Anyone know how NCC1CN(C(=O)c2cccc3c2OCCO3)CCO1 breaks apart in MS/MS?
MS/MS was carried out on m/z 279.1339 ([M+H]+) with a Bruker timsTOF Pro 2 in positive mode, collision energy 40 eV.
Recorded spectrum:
- large [> 30 %]: 163.039 [C9H7O3+]
- medium [5–30 %]: 107.013 [C6H3O2+], 107.049 [C7H7O+], 135.044 [C8H7O2+]
- small [≤ 5 %]: 77.039 [C6H5+], 79.054 [C6H7+], 121.028 [C7H5O2+]
Ion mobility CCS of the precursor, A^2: 161.0
